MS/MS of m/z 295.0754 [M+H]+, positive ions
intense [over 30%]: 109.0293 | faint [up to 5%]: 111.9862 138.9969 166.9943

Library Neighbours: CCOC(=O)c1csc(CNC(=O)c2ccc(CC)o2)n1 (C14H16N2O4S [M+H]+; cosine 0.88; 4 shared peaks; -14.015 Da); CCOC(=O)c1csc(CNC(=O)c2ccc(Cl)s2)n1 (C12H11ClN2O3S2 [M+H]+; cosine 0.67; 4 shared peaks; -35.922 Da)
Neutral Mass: 294.0674
Candidate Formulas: C8H17F2O7P (+0.4 ppm), C5H14Cl2F2N8 (-1.8 ppm), C13H14N2O4S (+2.4 ppm), C9H13F2N4O3P (-4.1 ppm), C9H14N2O9 (-6.1 ppm); 57 CHNOPSFCl formulas within 10 ppm
Formula: C13H14N2O4S
Fragments: 109.0293 C6H5O2+
Groups: ester, amide, furan, thiazole
Smiles: CCOC(=O)c1csc(CNC(=O)c2ccc(C)o2)n1
Instrument: Bruker timsTOF Pro 2
Collision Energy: 60 eV
Ccs: 167.8
